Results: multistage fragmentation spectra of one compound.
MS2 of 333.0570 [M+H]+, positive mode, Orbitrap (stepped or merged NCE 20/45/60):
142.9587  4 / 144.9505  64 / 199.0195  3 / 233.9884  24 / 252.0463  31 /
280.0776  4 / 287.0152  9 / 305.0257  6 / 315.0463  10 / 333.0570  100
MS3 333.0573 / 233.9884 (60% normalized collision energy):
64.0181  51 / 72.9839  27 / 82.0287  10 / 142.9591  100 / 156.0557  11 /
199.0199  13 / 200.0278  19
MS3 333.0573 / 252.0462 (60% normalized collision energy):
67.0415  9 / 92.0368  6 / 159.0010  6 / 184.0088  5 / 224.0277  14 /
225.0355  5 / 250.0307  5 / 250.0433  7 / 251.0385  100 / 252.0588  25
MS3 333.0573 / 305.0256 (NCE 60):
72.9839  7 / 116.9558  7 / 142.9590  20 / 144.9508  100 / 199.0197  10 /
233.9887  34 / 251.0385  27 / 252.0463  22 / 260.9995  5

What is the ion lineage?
C15H14ClN4OS+, minus C2H6ClO gives C13H8N4S+
C15H14ClN4OS+, minus C2H4 gives C13H10ClN4OS+
What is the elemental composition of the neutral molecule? C15H13ClN4OS
Which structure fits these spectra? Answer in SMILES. c1(NC(=O)c2ccc(Cl)s2)cccn2c(C3CCC3)nnc12
Name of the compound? 5-CHLORO-N-{3-CYCLOBUTYL-[1,2,4]TRIAZOLO[4,3-A]PYRIDIN-8-YL}THIOPHENE-2-CARBOXAMIDE
